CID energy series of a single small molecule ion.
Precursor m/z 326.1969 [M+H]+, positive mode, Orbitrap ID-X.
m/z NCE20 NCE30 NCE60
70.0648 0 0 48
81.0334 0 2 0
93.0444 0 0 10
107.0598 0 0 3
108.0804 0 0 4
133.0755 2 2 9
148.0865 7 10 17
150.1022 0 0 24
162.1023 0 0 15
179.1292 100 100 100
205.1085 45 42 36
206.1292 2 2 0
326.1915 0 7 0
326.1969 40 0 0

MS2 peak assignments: 205.1085 C10H13N4O+; 179.1292 C9H15N4+; 162.1023 C9H12N3+; 150.1022 C8H12N3+; 148.0865 C8H10N3+; 70.0648 C4H8N+. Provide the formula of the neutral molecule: C18H23N5O. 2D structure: Cc1ccc(NC(=O)NCc2nccc(N3CCCC3)n2)c(C)c1.
